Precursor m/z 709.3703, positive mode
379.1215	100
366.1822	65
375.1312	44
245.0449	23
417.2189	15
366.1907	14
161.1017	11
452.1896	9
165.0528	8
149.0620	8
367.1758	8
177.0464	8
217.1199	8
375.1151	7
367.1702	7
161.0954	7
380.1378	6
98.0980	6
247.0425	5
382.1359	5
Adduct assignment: [2M+Na]+. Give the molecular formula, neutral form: C19H25N3O3. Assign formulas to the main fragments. 98.0980 C6H12N+. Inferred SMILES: Cc1ccccc1C(=O)NC(c1nc(C(C)C)no1)C1CCOCC1. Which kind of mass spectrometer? Bruker timsTOF Pro 2. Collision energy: 60 eV. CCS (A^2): 271.2.
